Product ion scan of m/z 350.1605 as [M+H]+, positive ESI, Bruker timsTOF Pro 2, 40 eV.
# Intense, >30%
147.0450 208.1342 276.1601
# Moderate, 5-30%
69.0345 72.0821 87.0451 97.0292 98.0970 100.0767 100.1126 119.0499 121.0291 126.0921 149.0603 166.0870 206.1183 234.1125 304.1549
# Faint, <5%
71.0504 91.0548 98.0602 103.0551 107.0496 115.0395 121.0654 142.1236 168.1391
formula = C18H23NO6
neutral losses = CH2O2 (formic acid (or H2O + CO)) to 304.1549
smiles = CCCN(CC1COc2ccccc2O1)C(=O)C1CCC(C(=O)O)O1
